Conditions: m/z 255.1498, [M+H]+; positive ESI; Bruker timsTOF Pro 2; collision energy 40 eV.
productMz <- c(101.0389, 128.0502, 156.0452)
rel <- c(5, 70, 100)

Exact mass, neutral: 254.1419. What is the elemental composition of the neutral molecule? C16H18N2O. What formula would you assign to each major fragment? 156.0452 C10H6NO+; 128.0502 C9H6N+. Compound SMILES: CC1CCN(C(=O)c2cccc3cccnc23)CC1. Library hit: 8-(4-methylpiperidine-1-carbonyl)quinoline.
